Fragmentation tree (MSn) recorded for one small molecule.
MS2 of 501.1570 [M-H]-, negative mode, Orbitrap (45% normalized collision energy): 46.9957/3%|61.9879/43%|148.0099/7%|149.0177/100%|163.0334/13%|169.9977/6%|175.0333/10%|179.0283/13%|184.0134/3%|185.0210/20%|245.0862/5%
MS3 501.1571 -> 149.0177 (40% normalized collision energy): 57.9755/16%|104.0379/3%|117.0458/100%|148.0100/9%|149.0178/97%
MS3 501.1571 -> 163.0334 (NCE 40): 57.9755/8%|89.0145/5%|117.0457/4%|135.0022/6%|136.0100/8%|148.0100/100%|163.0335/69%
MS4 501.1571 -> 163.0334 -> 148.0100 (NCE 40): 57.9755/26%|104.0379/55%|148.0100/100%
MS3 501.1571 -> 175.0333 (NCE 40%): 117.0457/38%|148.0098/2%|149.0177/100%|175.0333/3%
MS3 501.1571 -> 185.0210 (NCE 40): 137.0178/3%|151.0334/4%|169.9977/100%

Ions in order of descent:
C23H29N6OS3- -(C16H24N4OS2)-> C7H5N2S-
C23H29N6OS3- -(C15H22N4OS2)-> C8H7N2S- -(CH3)-> C7H4N2S-
C23H29N6OS3- -(C14H22N4OS2)-> C9H7N2S-
C23H29N6OS3- -(C16H20N4OS)-> C7H9N2S2-
Q: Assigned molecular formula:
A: C23H30N6OS3
Q: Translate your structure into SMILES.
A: CSc1cc(C)nc(SC)c1NC(=O)CN1CCN(CCSc2nc3ccccc3[nH]2)CC1
